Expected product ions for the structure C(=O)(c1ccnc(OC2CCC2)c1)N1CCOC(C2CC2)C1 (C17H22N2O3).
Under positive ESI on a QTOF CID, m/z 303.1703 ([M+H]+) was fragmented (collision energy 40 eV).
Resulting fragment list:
94.0295: 10.8 "C5H4NO+"
96.0453: 8.6 "C5H6NO+"
110.0607: 2.2 "C6H8NO+"
122.0245: 43.5 "C6H4NO2+"
126.0919: 2.1 "C7H12NO+"
137.0718: 6.2 "C7H9N2O+"
140.0351: 2.3
151.0515: 2.4 "C7H7N2O2+"
165.0665: 7.6 "C8H9N2O2+"
166.0506: 8.9
249.1237: 100.0 "C13H17N2O3+"
CCS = 180.0
